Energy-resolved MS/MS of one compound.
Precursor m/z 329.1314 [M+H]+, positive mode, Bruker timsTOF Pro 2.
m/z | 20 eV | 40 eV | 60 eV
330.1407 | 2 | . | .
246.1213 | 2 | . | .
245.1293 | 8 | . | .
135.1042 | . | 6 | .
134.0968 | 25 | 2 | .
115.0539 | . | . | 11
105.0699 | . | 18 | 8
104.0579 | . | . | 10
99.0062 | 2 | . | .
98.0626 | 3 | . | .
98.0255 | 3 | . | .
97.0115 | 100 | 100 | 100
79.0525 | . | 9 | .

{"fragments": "134.0968 C9H12N+; 115.0539 C9H7+; 105.0699 C8H9+; 97.0115 C5H5S+", "formula": "C18H20N2O2S", "smiles": "O=C1CCC(C(=O)N(CCc2ccccc2)Cc2cccs2)N1"}
